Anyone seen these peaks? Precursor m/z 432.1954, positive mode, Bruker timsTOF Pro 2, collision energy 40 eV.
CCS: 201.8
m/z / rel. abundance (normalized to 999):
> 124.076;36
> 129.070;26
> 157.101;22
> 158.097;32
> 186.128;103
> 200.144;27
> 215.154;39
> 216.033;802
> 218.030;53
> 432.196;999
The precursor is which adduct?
[M+H]+
Formula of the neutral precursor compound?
C22H29N3O4S
IHD?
10
Report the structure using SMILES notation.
Cc1oc(S(=O)(=O)N(C)C)cc1C(=O)N1Cc2ccccc2C2(CCN(C)CC2)C1
